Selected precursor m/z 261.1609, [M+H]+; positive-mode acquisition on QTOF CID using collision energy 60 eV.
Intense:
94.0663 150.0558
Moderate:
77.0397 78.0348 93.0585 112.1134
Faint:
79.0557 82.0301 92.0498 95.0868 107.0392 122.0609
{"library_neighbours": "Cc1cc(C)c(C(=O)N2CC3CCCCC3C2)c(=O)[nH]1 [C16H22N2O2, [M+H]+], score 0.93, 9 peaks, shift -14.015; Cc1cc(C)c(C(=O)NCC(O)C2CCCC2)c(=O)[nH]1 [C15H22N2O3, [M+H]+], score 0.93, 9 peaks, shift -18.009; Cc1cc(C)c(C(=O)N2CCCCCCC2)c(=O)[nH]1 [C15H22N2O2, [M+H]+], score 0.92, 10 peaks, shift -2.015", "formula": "C15H20N2O2", "fragments": "150.0558 C8H8NO2+, 122.0609 C7H8NO+, 112.1134 C7H14N+, 94.0663 C6H8N+, 93.0585 C6H7N+, 78.0348 C5H4N+, 77.0397 C6H5+", "smiles": "Cc1cc(C)c(C(=O)N2CC3CCCC3C2)c(=O)[nH]1"}
